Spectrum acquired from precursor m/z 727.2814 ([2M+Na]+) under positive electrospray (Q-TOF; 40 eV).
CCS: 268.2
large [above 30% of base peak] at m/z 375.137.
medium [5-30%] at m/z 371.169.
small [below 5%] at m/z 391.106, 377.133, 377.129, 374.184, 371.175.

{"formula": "C17H24N2O4S"}
